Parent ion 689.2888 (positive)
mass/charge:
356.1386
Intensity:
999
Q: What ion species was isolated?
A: [2M+Na]+
Q: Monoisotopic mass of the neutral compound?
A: 333.1489
Q: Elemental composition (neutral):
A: C17H20FN3O3
Q: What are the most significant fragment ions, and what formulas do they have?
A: 356.1386 C17H20FN3NaO3+
Q: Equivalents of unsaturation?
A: 9
Q: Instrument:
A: Bruker timsTOF Pro 2
Q: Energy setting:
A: stepped 20/40/60 eV
Q: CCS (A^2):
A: 254.4
